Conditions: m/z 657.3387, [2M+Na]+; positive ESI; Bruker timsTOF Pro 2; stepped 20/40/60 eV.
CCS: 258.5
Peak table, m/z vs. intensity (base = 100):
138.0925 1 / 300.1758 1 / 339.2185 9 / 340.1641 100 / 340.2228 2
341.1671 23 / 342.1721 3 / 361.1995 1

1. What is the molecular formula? C17H23N3O3
2. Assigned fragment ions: 340.1641 C17H23N3NaO3+
3. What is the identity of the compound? 6-ethyl-N-[6-oxo-2-(oxolan-2-yl)piperidin-3-yl]pyridine-2-carboxamide
4. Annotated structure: CCc1cccc(C(=O)NC2CCC(=O)NC2C2CCCO2)n1
